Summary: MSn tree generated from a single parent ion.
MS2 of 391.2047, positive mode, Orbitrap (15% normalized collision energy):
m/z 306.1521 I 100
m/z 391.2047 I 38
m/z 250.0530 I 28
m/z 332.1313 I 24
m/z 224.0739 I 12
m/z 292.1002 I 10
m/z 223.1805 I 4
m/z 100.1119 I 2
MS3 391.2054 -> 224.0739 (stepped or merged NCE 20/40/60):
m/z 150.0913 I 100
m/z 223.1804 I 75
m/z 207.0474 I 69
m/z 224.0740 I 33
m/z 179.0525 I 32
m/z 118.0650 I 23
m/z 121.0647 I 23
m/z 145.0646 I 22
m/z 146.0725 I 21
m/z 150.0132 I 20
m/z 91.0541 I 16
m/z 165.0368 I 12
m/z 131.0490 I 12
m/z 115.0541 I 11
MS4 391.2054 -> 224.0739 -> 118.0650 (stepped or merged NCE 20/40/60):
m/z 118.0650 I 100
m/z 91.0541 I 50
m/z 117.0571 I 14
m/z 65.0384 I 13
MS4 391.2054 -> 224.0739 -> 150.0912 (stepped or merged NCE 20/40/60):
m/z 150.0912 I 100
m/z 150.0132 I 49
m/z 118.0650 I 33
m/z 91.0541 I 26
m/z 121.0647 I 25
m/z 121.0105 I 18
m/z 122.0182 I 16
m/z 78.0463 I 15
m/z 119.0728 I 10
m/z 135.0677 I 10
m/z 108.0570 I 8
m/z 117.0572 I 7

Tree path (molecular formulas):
C21H31N2O3S+ -(C10H17NO)-> C11H14NO2S+ -(C3H6O2S)-> C8H8N+
C21H31N2O3S+ -(C10H17NO)-> C11H14NO2S+ -(C2H2OS)-> C9H12NO+
How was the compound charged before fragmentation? [M+H]+
Empirical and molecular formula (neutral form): C21H30N2O3S
Compound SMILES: c1cccc(OC)c1C1C(C(=O)NC(C)C)SCC(=O)N1C1CCCCC1
